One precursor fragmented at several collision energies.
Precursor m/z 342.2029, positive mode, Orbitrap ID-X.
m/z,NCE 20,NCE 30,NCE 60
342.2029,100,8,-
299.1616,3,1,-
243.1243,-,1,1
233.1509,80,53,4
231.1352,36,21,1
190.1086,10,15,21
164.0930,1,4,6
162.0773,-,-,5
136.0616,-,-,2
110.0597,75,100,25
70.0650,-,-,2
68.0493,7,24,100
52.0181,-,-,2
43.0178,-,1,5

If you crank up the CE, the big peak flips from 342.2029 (C17H24N7O+) to 68.0493 (C4H6N+).
adduct: [M+H]+
formula: C17H23N7O
smiles: CCn1cnc2c(N3CCN(Cc4c(C)noc4C)CC3)ncnc21
